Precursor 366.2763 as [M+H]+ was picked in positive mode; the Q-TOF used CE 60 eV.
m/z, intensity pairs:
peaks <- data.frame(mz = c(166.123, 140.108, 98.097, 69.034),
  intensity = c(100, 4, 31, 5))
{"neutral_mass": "365.2678", "precursor_ion": "C20H36N3O3+", "formula": "C20H35N3O3", "groups": "amide, tertiary amine, piperidine, morpholine", "smiles": "CC(CC(=O)N1CCCCC1CN1CCOCC1)NC(=O)C1CCCC1"}
